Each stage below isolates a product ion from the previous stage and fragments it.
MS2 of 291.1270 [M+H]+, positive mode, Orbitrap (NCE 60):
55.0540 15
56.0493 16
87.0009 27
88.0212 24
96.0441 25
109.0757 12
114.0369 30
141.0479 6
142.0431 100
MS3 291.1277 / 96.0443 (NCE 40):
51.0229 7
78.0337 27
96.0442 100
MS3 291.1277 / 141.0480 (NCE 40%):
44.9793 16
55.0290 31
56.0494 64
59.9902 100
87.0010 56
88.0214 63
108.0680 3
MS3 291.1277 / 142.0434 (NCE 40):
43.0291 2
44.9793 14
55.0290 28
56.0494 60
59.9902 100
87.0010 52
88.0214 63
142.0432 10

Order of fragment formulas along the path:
C14H19N4OS+, minus C9H13N3S gives C5H6NO+
C14H19N4OS+, minus C8H10N2O gives C6H9N2S+
C14H19N4OS+, minus C9H11NO gives C5H8N3S+
Which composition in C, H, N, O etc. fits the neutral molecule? C14H18N4OS. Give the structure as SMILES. C1CC(Oc2ccccn2)CCN1c1nc(CC)ns1. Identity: 2-{[1-(3-ethyl-1,2,4-thiadiazol-5-yl)piperidin-4-yl]oxy}pyridine.
